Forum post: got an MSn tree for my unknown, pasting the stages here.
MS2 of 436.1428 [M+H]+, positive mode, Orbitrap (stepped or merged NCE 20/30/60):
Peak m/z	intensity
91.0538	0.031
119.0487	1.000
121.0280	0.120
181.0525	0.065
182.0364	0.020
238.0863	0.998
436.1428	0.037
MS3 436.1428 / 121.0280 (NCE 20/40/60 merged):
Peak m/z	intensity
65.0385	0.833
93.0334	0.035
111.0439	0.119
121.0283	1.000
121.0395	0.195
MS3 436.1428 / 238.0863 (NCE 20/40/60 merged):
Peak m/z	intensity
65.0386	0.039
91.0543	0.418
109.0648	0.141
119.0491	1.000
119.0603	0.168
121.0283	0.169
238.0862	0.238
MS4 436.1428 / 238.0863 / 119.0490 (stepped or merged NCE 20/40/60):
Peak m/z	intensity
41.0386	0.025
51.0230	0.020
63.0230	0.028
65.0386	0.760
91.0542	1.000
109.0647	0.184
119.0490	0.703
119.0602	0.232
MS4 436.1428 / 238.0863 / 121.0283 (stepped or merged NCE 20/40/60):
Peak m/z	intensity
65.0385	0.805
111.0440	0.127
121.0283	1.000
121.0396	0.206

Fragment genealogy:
C24H23ClN3O3+, minus C9H11ClN2O gives C15H12NO2+, minus C7H5NO gives C8H7O+
Which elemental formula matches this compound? C24H22ClN3O3
Proposed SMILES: Cc1ccc(C(=O)Nc2ccc(C(=O)NCCNC(=O)c3ccccc3Cl)cc2)cc1
